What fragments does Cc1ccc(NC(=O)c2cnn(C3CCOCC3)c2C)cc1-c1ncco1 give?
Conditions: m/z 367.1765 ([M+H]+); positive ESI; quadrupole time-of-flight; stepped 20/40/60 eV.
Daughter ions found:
mz <- c(109.041, 175.088, 187.087, 193.098, 283.120, 295.120, 367.177)
relInt <- c(308, 191, 28, 76, 317, 58, 1000)
assignment <- c("C5H5N2O+", "C10H11N2O+", NA, "C10H13N2O2+", "C15H15N4O2+", "C16H15N4O2+", "C20H23N4O3+")
Collision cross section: 197.6
